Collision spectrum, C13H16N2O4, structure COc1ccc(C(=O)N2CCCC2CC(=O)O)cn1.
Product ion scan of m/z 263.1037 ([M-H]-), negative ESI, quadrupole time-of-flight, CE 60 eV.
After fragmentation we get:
76.019 87
93.022 100
94.030 2
108.045 33
119.023 3
121.017 3
135.020 3
